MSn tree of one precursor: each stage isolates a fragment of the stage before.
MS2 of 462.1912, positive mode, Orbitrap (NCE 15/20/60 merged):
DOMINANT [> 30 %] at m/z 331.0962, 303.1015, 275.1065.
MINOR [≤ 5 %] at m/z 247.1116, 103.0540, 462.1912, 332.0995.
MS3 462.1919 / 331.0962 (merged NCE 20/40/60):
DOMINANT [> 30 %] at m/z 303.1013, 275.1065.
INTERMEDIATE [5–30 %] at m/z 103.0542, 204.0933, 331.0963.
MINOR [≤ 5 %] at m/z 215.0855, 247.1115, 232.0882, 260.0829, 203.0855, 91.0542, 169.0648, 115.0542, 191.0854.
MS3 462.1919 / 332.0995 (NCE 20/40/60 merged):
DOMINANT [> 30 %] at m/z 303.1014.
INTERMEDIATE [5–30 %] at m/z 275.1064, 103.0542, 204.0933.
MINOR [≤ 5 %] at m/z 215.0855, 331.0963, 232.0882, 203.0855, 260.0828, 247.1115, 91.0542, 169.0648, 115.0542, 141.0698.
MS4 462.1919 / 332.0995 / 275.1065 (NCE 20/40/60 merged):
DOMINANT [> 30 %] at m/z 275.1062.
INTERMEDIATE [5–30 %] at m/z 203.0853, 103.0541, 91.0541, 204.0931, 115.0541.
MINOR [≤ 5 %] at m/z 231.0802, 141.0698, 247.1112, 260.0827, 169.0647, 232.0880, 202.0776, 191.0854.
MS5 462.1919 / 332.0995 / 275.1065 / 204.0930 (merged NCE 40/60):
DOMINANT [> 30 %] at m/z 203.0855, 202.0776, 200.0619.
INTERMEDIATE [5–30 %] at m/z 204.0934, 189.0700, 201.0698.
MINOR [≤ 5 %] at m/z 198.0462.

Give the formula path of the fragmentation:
C27H28NO6+, minus C6H13NO2 gives C21H15O4+
Question: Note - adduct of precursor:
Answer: [M+H]+
Question: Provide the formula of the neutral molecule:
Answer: C27H27NO6
Question: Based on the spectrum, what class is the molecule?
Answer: Benzofurans
Question: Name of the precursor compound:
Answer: EiM07-29288
Question: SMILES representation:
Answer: Cc1oc2cc3oc(=O)c(CC(=O)NC(CC(C)C)C(=O)O)c(C)c3cc2c1-c1ccccc1
